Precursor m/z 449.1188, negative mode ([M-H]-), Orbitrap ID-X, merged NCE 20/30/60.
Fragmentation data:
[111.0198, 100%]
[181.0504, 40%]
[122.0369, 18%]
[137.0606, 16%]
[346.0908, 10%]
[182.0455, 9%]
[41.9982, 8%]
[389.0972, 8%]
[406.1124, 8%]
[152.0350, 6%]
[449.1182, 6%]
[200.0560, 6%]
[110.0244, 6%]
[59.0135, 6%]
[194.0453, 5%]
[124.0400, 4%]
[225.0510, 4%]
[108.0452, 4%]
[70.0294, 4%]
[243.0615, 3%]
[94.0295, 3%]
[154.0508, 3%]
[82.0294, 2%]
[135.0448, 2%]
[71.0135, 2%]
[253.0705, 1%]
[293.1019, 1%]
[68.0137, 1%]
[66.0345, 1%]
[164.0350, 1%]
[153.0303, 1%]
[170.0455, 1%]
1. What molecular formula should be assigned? C20H22N2O10
2. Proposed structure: COc1cc(O)cc(C)c1C(=O)OC1C(CO)OC(n2ccc(=O)[nH]c2=O)C1OC(C)=O
3. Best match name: kipukasin B
4. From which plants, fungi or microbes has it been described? Aspergillus versicolor
